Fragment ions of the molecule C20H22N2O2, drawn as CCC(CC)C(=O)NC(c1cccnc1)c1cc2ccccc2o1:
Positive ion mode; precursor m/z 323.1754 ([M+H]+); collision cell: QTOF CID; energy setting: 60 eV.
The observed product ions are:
180.081	999
208.076	576
152.063	327
209.083	306
181.077	216
207.068	156
179.073	117
178.066	98
131.050	83
151.055	83
154.067	66
223.087	59
80.050	49
206.061	48
146.061	32
170.060	28
127.055	25
144.045	24
168.081	21
195.093	21
Ion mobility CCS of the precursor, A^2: 187.7
